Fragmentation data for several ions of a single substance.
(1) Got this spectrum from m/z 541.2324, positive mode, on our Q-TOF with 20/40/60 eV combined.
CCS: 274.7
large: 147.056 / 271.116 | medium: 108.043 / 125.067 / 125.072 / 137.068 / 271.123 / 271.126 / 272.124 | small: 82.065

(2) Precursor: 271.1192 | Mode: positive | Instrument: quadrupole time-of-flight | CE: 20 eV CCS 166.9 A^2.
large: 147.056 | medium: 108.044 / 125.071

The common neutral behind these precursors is 270.1126 from 541.2324 as [2M+H]+, 270.1119 from 271.1192 as [M+H]+.
1. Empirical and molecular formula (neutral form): C14H14N4O2
2. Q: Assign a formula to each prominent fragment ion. from the [2M+H]+ precursor, 147.056 C8H7N2O+; 125.072 C6H9N2O+; 108.043 C6H6NO+; 82.065 C5H8N+
3. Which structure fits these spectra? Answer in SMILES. Cn1ccc(C(=O)NCc2ccc3[nH]c(=O)[nH]c3c2)c1
